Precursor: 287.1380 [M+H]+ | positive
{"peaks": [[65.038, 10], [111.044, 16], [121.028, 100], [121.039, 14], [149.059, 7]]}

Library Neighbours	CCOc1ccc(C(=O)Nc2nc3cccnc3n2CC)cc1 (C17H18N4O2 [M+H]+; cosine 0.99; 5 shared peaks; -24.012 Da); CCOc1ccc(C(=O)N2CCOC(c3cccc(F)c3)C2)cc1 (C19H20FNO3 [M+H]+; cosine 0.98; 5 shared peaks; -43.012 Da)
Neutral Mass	286.1317
Candidate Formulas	C11H18F4N2O2 (+1.0 ppm), C14H20F2N2S (-2.8 ppm), C16H18N2O3 (-3.6 ppm), C9H23N2O6P (+4.7 ppm); 16 CHNOPSFCl formulas within 5 ppm
Formula	C16H18N2O3
Smiles	CCOc1ccc(C(=O)Nc2c(C)ccn(C)c2=O)cc1
Instrument	Orbitrap ID-X
Collision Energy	60% (normalized)
